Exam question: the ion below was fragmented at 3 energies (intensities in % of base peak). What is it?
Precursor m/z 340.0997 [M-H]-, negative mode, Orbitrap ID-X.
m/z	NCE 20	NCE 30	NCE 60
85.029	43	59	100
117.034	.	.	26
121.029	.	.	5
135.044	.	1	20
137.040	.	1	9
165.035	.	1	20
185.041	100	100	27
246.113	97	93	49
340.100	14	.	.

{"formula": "C16H17F2NO5", "smiles": "O=C(O)C1(C(=O)N2CCOC(c3cccc(OC(F)F)c3)C2)CC1"}
